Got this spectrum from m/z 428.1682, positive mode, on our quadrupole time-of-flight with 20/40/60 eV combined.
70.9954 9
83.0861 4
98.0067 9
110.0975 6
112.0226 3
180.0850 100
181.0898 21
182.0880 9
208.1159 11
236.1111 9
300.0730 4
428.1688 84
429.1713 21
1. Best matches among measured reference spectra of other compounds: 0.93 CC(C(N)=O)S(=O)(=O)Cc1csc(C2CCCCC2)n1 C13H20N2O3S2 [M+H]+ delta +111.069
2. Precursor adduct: [M+H]+
3. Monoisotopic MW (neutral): 427.1599
4. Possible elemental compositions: C12H26F5N7S2 (-0.5 ppm), C19H29N3O4S2 (+2.3 ppm), C17H32ClFN3O2PS (-3.8 ppm); 155 CHNOPSFCl formulas within 10 ppm
5. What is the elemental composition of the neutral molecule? C19H29N3O4S2
6. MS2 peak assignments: 300.0730 C13H18NO3S2+, 180.0850 C10H14NS+, 110.0975 C7H12N+, 98.0067 C4H4NS+, 83.0861 C6H11+
7. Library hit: 1-(4-acetylpiperazin-1-yl)-2-[(2-cyclohexyl-1,3-thiazol-4-yl)methanesulfonyl]propan-1-one
8. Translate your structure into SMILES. CC(=O)N1CCN(C(=O)C(C)S(=O)(=O)Cc2csc(C3CCCCC3)n2)CC1
